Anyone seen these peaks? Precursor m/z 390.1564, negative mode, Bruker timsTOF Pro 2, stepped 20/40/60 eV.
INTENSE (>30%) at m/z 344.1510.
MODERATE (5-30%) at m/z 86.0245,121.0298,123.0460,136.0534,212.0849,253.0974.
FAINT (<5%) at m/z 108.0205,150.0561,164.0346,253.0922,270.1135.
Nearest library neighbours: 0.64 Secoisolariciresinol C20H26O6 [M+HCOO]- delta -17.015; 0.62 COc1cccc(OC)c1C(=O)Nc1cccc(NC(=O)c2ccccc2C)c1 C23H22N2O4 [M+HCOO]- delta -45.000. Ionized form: [M+HCOO]-. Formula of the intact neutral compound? C19H23NO5. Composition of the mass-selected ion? C20H24NO7-. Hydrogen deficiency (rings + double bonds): 9. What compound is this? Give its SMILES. c1cccc(COc2ccc(CNC(=O)C(C)(O)CO)cc2OC)c1.
